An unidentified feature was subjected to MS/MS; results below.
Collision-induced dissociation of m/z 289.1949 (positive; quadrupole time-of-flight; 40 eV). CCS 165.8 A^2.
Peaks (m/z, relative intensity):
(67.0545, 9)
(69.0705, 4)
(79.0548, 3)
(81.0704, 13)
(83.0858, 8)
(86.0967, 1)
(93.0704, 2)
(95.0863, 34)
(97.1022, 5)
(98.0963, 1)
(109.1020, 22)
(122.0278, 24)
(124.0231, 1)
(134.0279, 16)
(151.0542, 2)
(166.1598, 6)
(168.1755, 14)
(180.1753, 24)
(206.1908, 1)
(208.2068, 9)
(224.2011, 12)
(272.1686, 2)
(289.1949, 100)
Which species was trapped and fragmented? [M+H]+. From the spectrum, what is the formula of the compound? C14H28N2O2S. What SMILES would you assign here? C1CCN(CCCS(N)(=O)=O)CC12CCCCCC2.
